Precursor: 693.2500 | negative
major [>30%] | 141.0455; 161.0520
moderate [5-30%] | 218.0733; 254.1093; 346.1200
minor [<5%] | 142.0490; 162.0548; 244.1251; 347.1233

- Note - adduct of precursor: [2M-H]-
- What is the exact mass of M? 347.1281
- Molecular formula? C17H18FN3O4
- What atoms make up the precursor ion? C34H35F2N6O8-
- Annotate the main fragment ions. 218.0733 C11H9FN3O-; 161.0520 C9H6FN2-; 141.0455 C9H5N2-
- Any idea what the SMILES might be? O=C(O)CN(C(=O)c1ccn(-c2ccccc2F)n1)C1CCOCC1
- Instrument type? Bruker timsTOF Pro 2
- Collision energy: 60 eV
- CCS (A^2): 250.4
